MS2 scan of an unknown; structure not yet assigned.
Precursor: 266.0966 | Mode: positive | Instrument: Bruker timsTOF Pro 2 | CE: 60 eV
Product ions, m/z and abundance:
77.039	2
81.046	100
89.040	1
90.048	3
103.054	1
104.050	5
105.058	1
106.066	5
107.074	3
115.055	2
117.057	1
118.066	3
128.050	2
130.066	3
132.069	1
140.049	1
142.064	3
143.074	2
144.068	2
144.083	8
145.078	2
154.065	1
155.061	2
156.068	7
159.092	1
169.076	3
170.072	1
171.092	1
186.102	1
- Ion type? [M+H]+
- Determine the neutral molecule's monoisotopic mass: 265.0885
- Ion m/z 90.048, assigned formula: C7H6+
- Formula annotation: C12H15N3O2S
- Predicted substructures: aniline nitrogen, benzene ring, pyrazole
- Structural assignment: Cc1ccc(NCc2cc[nH]n2)cc1S(C)(=O)=O
